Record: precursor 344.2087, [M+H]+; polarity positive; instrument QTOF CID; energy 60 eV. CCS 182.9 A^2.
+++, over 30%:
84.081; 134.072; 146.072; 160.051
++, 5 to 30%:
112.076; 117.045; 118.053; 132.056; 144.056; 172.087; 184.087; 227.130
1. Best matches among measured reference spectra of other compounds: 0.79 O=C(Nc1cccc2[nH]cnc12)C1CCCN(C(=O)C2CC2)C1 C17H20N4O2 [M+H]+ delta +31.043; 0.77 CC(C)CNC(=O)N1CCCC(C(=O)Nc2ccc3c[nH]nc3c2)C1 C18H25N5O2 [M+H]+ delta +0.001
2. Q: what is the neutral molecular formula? C18H25N5O2
3. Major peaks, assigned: 184.087 C11H10N3+, 160.051 C8H6N3O+, 146.072 C8H8N3+, 144.056 C8H6N3+, 134.072 C7H8N3+, 132.056 C7H6N3+, 112.076 C6H10NO+, 84.081 C5H10N+
4. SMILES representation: CC(C)CNC(=O)N1CCCC(C(=O)Nc2cccc3[nH]cnc23)C1
